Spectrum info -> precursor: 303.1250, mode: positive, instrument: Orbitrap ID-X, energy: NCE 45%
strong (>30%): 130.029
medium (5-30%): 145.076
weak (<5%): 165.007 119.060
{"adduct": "[M+H]+", "candidate_formulas": "C12H24F2O2S2 (-2.8 ppm), C8H15FN10S (-2.9 ppm), C18H14N4O (+3.2 ppm), C12H16F2N4O3 (-4.4 ppm), C10H24ClN2O4P (+5.0 ppm); 24 CHNOPSFCl formulas within 5 ppm", "formula": "C18H14N4O", "fragments": "145.076 C9H9N2+; 130.029 C8H4NO+", "groups": "amide, nitrile, benzene ring, imidazole", "smiles": "N#Cc1cccc(C(=O)N2CC(n3cnc4ccccc43)C2)c1"}
